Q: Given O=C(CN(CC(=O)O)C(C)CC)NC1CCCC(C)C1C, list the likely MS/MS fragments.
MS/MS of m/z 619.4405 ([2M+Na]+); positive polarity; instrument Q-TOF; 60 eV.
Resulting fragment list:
strong (>30%): 321.2152 [C16H30N2NaO3+]
medium (5-30%): 166.0846 [C7H13NNaO2+] 263.2094 [C14H28N2NaO+] 265.1527 [C12H22N2NaO3+]
